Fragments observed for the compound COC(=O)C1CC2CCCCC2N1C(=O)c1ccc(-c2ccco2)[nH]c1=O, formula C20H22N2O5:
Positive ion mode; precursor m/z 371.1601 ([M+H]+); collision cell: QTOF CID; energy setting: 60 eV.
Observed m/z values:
77.0399[9] C6H5+, 88.0404[3] C3H6NO2+,
89.0398[4] C7H5+, 95.0135[2],
104.0504[20] C7H6N+, 105.0345[27] C7H5O+,
117.0343[5], 120.0086[8] C6H2NO2+,
124.1129[5] C8H14N+, 132.0452[25] C8H6NO+,
133.0292[3], 160.0401[6] C9H6NO2+,
188.0347[100] C10H6NO3+
